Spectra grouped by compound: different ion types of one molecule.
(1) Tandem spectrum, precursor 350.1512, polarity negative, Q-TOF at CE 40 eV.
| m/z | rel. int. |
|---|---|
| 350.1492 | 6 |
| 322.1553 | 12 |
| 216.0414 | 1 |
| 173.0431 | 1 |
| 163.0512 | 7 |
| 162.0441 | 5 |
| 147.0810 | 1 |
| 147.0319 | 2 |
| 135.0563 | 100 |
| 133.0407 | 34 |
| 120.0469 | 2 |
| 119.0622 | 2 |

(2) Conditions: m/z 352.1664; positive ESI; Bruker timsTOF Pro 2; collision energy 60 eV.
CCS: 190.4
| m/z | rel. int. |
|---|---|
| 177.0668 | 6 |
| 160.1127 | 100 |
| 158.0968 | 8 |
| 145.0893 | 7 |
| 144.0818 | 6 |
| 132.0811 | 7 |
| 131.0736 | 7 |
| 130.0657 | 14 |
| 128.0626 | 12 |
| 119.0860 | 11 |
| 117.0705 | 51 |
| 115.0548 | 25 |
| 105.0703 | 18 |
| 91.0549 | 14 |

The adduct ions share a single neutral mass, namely 351.1585 from 350.1512 as [M-H]-, 351.1591 from 352.1664 as [M+H]+.
Q: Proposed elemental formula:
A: C20H21N3O3
Q: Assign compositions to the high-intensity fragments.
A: from the [M+H]+ precursor, 160.1127 C11H14N+, 117.0705 C9H9+, 115.0548 C9H7+, 105.0703 C8H9+, 91.0549 C7H7+
Q: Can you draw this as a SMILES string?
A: CC(C(=O)Nc1cccc2c1OCC(=O)N2)N1CCc2ccccc2C1
